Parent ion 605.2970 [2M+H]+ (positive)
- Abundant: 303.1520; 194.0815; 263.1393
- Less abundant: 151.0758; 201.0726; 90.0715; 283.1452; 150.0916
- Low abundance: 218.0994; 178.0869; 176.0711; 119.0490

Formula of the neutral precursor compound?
C14H20F2N2O3
What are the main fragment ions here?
303.1520 C14H21F2N2O3+; 263.1393 C14H19N2O3+; 201.0726 C10H11F2O2+; 194.0815 C10H12NO3+; 151.0758 C9H11O2+
What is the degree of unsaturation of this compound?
5
Which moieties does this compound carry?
methoxy; urea; benzene ring
Structure, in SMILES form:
CCCNC(=O)NCCc1ccc(OC)c(OC(F)F)c1
MS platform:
Bruker timsTOF Pro 2
Energy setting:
20/40/60 eV combined
CCS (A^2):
232.2
